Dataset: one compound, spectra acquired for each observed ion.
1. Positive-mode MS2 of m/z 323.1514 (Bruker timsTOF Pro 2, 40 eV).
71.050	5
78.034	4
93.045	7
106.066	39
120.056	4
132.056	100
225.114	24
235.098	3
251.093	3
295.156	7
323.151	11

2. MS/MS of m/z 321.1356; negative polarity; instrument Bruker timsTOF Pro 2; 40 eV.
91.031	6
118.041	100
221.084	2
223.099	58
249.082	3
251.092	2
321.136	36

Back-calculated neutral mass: 322.1441 from 323.1514 as [M+H]+; 322.1429 from 321.1356 as [M-H]-.
formula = C18H18N4O2
fragments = from the [M+H]+ precursor, 295.156 C17H19N4O+, 225.114 C13H13N4+, 132.056 C7H6N3+, 106.066 C7H8N+, 71.050 C4H7O+
smiles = O=C(Nc1ccc(Cc2nnc3ccccn23)cc1)C1CCCO1
